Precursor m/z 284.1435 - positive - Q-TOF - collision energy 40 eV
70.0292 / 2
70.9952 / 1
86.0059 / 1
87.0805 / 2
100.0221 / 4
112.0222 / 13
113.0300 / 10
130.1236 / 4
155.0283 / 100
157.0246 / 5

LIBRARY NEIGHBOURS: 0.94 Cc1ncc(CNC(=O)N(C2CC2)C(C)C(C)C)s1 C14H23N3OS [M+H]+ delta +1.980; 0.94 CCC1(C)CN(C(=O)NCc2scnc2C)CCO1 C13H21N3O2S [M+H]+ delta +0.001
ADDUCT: [M+H]+
FORMULA: C13H21N3O2S
RDBE: 5
SMILES: C1N(C(=O)NCc2cnc(C)s2)CCOC1(C)CC
